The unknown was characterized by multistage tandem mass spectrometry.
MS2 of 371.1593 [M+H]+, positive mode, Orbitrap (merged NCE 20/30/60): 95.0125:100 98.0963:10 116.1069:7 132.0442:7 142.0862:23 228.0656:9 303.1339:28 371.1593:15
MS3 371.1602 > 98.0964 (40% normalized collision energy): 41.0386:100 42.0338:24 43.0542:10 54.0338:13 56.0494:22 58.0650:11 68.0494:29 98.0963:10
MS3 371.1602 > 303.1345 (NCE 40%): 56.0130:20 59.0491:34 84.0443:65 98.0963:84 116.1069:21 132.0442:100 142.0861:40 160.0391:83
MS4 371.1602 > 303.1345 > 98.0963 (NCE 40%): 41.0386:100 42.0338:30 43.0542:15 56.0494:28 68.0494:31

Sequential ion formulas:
C20H23N2O5+ -(C14H11NO5)-> C6H12N+
C20H23N2O5+ -(C4H4O)-> C16H19N2O4+ -(C10H7NO4)-> C6H12N+
What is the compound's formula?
C20H22N2O5
Candidate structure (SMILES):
CC1CN(C(=O)C2CN(C(=O)c3ccco3)c3ccccc3O2)CC(C)O1
